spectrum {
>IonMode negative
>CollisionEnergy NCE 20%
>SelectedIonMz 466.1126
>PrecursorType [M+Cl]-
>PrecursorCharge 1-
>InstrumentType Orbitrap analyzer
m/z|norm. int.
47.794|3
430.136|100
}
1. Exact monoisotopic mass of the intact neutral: 431.1432
2. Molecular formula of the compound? C20H19F6N3O
3. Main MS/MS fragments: 430.136 C20H18F6N3O-
4. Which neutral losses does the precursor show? ClH (hydrogen chloride) to 430.136
5. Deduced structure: O=C(CN1CCN(c2ccccc2)CC1)Nc1cc(C(F)(F)F)cc(C(F)(F)F)c1
